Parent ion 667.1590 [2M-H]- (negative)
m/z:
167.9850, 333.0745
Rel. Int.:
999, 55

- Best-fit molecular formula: C11H13F3N6OS
- RDBE: 7
- Please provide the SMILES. CC(C)Cn1cc(NC(=O)Nc2nnc(C(F)(F)F)s2)cn1
- Which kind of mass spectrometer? Bruker timsTOF Pro 2
- Which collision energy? 60 eV
- CCS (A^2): 256.0
